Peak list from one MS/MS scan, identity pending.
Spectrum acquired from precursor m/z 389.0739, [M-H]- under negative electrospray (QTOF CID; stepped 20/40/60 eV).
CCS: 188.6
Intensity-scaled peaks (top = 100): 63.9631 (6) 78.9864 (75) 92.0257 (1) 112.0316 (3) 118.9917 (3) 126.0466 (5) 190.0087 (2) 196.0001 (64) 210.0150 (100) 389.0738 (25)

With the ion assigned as [M-H]-, the free molecule has mass 389.0739 + 1.0073 = 390.0812.
With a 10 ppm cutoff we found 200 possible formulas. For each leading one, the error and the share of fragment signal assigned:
C11H19N8O2PS2 +0.5 ppm, 100%
C14H16F2N4O5S +0.6 ppm, 100%
C12H18F4N4O2S2 +1.1 ppm, 100%
C19H19ClN2O3S +1.8 ppm, 100%
C10H15FN10O2S2 +1.8 ppm, 100%
Both C14H16F2N4O5S and C11H19N8O2PS2 annotate the same product ions, yet the formula is C14H16F2N4O5S (+0.6 ppm, RDBE 8).
Interpretation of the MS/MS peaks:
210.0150 C5H6F2N3O2S-, loss of C9H9NO3
78.9864 CH3O2S-, loss of C13H12F2N4O3
63.9631 O2S-, loss of C14H15F2N4O3
Pretty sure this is O=S(C)(=O)c1nn(CC(=O)Nc2ccc(OC)c(OC)c2)nc1C(F)F - formula checks out as C14H16F2N4O5S.
